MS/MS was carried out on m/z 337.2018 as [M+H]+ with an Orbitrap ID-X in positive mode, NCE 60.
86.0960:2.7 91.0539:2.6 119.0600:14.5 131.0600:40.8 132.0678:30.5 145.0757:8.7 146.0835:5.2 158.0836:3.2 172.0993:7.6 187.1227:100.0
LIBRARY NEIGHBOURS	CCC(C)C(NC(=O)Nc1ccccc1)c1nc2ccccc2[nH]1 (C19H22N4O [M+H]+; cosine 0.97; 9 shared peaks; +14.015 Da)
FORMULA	C20H24N4O
FRAGMENTS	187.1227 C12H15N2+; 145.0757 C9H9N2+; 132.0678 C8H8N2+; 131.0600 C8H7N2+; 119.0600 C7H7N2+
RDBE	11
GROUPS	urea; benzene ring; imidazole
SMILES	CCC(C)C(NC(=O)NCc1ccccc1)c1nc2ccccc2[nH]1
